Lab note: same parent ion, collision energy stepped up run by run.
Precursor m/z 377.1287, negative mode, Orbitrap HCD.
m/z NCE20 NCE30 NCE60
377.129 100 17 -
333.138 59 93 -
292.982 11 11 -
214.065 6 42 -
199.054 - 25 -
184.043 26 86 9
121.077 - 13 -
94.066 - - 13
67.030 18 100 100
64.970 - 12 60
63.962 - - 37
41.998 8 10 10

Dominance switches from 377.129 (C17H21N4O4S-) to 67.030 (C3H3N2-) across the collision energy range.
1. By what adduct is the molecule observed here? [M-H]-
2. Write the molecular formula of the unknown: C17H22N4O4S
3. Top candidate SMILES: CN(C)c1cccc(S(=O)(=O)N2CCCC(n3cc(C(=O)O)cn3)C2)c1
